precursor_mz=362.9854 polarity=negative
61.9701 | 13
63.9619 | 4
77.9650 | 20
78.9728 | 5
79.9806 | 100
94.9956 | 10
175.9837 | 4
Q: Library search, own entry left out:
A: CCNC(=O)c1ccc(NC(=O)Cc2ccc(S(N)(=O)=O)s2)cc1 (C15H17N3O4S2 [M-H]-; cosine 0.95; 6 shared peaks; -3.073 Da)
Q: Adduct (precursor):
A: [M+Cl]-
Q: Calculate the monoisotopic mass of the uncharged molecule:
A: 328.0163
Q: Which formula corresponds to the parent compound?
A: C10H11F3N2O3S2
Q: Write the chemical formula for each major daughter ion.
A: 94.9956 C5H3S-, 79.9806 H2NO2S-, 78.9728 HNO2S-, 77.9650 NO2S-, 61.9701 NOS-
Q: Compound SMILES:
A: NS(=O)(=O)c1ccc(CC(=O)NC2(C(F)(F)F)CC2)s1
Q: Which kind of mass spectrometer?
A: Orbitrap ID-X
Q: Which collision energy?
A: NCE 60%
